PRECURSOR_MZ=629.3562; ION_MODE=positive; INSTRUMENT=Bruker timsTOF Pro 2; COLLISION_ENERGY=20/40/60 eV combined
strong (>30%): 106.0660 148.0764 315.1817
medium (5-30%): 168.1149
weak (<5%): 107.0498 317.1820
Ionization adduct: [2M+H]+
Which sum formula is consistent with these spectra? C17H22N4O2
Assigned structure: CC(=O)Nc1ccc(CNc2nnc(C3CCCCC3)o2)cc1
